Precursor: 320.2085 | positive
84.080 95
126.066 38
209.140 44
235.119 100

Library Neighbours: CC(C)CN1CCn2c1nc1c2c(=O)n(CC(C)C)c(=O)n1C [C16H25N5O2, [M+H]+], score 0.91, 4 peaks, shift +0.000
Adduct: [M+H]+
Formula: C16H25N5O2
Groups: methoxy, urea, piperidine
Name: N-CYCLOPENTYL-4-[(3-METHOXYPYRAZIN-2-YL)AMINO]PIPERIDINE-1-CARBOXAMIDE
Smiles: N1(C(=O)NC2CCCC2)CCC(Nc2nccnc2OC)CC1
Instrument: Orbitrap ID-X
Collision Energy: NCE 30%
